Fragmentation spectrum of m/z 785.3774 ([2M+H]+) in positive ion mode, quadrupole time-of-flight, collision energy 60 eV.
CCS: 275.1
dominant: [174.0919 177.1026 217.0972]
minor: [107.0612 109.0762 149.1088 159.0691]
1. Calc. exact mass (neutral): 392.1848
2. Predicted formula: C22H24N4O3
3. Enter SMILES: COc1ccc2[nH]cc(CCNC(=O)Nc3ccc(NC(=O)C4CC4)cc3)c2c1
